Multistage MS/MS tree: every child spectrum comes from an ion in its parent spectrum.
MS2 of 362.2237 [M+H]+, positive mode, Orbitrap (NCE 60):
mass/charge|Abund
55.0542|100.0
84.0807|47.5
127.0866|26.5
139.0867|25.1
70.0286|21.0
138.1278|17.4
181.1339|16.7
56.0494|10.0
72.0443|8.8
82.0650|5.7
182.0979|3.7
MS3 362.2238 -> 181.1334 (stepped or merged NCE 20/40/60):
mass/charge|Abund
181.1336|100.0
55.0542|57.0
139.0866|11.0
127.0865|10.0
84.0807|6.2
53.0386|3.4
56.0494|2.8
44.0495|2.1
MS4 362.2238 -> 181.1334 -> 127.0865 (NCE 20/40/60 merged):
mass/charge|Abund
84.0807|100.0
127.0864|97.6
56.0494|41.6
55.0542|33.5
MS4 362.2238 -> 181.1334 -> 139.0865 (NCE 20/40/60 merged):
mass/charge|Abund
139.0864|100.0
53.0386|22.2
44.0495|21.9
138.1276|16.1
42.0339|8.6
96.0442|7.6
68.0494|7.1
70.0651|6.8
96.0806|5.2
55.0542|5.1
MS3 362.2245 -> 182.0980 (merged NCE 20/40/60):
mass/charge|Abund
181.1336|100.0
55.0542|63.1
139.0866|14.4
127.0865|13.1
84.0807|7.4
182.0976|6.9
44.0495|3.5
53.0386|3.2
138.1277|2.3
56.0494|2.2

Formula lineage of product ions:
C20H29FN3O2+ -(C10H12FNO)-> C10H17N2O+ -(C4H6)-> C6H11N2O+
C20H29FN3O2+ -(C10H12FNO)-> C10H17N2O+ -(C3H6)-> C7H11N2O+
C20H29FN3O2+ -(C10H16N2O)-> C10H13FNO+
Formula	C20H28FN3O2
Smiles	O=C(NC1CCN(CC2CC2)CC1)N1CCOC(c2cccc(F)c2)C1
